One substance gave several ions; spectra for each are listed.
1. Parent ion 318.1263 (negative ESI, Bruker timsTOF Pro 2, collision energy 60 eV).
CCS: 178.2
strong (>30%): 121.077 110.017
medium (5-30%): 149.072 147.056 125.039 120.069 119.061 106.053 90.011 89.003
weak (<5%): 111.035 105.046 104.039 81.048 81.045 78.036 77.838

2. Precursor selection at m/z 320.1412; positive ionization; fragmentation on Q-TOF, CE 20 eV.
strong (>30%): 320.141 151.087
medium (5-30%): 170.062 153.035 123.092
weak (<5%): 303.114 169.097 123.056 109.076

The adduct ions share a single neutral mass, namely 319.1336 from 318.1263 as [M-H]-; 319.1339 from 320.1412 as [M+H]+.
FORMULA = C16H18FN3O3
FRAGMENTS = from the [M+H]+ precursor, 170.062 C8H9FNO2+, 153.035 C8H6FO2+, 151.087 C8H11N2O+, 123.092 C7H11N2+, 123.056 C6H7N2O+
SMILES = COc1cc(C(=O)NC2(c3nc(C)c[nH]3)CCOC2)ccc1F
NAME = 4-fluoro-3-methoxy-N-[3-(4-methyl-1H-imidazol-2-yl)oxolan-3-yl]benzamide
